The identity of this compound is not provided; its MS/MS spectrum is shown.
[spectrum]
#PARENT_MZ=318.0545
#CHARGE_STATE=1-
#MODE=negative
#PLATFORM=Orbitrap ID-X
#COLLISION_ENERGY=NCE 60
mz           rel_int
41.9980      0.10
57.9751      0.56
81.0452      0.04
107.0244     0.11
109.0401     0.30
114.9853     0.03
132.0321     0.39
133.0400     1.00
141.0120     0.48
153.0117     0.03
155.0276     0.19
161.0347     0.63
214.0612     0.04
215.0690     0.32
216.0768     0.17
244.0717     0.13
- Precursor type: [M-H]-
- Suggest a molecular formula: C14H13N3O4S
- Anyone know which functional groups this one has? amide, thioether, benzene ring, pyrimidine
- Top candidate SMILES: c1(SCC(=O)Nc2ccc3c(c2)OCO3)nc(=O)cc(C)[nH]1
